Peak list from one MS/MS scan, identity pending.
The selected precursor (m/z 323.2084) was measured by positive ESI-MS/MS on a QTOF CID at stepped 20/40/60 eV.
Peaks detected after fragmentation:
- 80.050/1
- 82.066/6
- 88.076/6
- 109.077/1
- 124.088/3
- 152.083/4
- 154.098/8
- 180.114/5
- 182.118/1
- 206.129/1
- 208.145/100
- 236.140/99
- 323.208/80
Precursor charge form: [M+H]+. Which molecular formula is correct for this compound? C16H26N4O3. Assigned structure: CC(C)(C)c1nc(N2CCC(C(=O)N3CCOCC3)CC2)no1.
